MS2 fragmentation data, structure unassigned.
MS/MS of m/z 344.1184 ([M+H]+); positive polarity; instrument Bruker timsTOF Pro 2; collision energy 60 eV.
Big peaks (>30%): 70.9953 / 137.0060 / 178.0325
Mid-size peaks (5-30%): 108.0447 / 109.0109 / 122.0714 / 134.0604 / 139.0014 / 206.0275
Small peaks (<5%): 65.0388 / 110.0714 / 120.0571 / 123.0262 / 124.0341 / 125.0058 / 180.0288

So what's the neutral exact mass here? 343.1103
Which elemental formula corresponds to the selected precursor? C16H18N5O2S+
MS2 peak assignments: 206.0275 C10H8NO2S+, 178.0325 C9H8NOS+, 122.0714 C6H8N3+, 110.0714 C5H8N3+
Peak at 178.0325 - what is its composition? C9H8NOS+
m/z 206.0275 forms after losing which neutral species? C6H10N4
Elemental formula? C16H17N5O2S
Calculate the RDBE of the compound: 11
Functional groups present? amide; furan; thiazole
Best-matching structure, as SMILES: Cc1ccc(-c2nc(C)c(C(=O)NCc3nnc4n3CCC4)s2)o1
